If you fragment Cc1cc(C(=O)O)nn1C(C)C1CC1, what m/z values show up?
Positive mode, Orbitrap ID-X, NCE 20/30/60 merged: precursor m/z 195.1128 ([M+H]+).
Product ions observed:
above 30% of base peak: 41.0385	69.0696
5-30%: 109.0394	113.0342	127.0500	177.1024	195.1128
below 5%: 53.0383	55.0539	67.0540	83.0851
